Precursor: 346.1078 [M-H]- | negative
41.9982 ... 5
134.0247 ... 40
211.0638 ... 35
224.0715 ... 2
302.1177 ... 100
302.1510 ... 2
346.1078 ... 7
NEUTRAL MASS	347.1158
FORMULA	C21H17NO4
NEUTRAL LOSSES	CO2 (carbon dioxide) to 302.1177
RDBE	14
GROUPS	carboxylic acid, amide, benzene ring
NAME	2-[[4-(4-methylphenoxy)phenyl]carbamoyl]benzoic acid
SMILES	c1cccc(C(=O)Nc2ccc(Oc3ccc(C)cc3)cc2)c1C(=O)O
INSTRUMENT	Orbitrap ID-X
COLLISION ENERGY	stepped or merged NCE 20/30/60
